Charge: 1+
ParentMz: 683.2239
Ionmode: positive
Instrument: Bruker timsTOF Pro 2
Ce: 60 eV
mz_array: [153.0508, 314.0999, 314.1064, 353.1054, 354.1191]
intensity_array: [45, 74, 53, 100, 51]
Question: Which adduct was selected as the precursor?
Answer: [2M+Na]+
Question: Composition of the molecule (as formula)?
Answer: C18H16F2N2O2
Question: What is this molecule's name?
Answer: 3-[1-(2,4-difluorophenyl)cyclobutaneamido]benzamide
Question: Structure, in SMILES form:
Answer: c1c(NC(=O)C2(c3ccc(F)cc3F)CCC2)cccc1C(N)=O
